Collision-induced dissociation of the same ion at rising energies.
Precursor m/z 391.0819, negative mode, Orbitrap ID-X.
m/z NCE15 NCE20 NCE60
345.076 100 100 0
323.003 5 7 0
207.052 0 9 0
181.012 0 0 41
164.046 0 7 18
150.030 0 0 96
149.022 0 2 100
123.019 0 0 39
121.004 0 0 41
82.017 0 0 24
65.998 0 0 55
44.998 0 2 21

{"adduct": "[M+HCOO]-", "fragments": "345.076 C16H14ClN4O3-, 121.004 C5HN2O2-", "formula": "C16H15ClN4O3", "name": "N-[2-(2-CHLOROPHENYL)ETHYL]-2-{3-METHYL-4-OXO-4H,5H-[1,2]OXAZOLO[5,4-D]PYRIMIDIN-5-YL}ACETAMIDE", "smiles": "Cc1noc2ncn(CC(=O)NCCc3ccccc3Cl)c(=O)c12"}
